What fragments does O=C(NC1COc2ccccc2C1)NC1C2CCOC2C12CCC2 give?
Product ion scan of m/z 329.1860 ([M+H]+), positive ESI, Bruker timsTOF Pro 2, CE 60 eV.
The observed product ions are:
# S >30%
77.0391 [C6H5+]	79.0544 [C6H7+]	91.0545 [C7H7+]	105.0702 [C8H9+]	133.0647 [C9H9O+]
# M 5-30%
67.0546 [C5H7+]	81.0702 [C6H9+]	103.0544 [C8H7+]	107.0499 [C7H7O+]
# W <5%
108.0801 [C7H10N+]	109.0645 [C7H9O+]	115.0543 [C9H7+]
